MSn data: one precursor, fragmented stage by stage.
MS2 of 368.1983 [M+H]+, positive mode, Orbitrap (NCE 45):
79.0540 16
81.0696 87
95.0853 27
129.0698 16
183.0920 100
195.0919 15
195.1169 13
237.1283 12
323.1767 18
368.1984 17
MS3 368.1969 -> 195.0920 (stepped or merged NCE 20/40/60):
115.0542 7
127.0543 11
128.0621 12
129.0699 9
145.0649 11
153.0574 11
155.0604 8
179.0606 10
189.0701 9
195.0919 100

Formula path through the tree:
C21H26N3O3+ -(C8H15NO3)-> C13H11N2+
Q: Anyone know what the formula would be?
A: C21H25N3O3
Q: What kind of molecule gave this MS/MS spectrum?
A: Organoheterocyclic compounds > Diazines > Pyrazines
Q: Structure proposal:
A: Cc1nc(C)c(C(N)=O)nc1-c1ccc(C2CCC(CC(=O)O)CC2)cc1
